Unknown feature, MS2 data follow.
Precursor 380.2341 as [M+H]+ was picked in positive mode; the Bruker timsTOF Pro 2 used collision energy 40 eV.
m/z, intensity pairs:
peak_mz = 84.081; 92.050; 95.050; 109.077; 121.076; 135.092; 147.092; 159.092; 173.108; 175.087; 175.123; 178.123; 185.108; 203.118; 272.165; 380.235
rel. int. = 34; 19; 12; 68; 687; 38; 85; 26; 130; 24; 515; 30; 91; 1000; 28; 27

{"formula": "C23H29N3O2", "smiles": "Cc1ccc(N2CCC(C(=O)N3CCC(Oc4ccccc4)CC3)CC2)nc1"}
